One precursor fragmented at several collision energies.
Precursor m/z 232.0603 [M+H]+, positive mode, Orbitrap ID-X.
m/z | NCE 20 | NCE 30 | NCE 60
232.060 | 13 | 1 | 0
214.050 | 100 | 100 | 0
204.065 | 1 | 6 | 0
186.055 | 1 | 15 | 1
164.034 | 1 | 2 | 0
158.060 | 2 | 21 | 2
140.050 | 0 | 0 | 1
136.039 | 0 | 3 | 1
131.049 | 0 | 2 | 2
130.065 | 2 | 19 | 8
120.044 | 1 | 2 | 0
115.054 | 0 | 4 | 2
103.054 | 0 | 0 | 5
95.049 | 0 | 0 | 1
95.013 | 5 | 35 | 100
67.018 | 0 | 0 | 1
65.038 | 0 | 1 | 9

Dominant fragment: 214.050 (C12H8NO3+) at low energy, 95.013 (C5H3O2+) at high energy.
1. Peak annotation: 214.050 C12H8NO3+; 186.055 C11H8NO2+; 158.060 C10H8NO+; 95.013 C5H3O2+
2. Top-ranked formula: C12H9NO4
3. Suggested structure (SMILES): O=C(O)c1cccc(NC(=O)c2ccco2)c1
4. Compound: 3-(furan-2-amido)benzoic acid
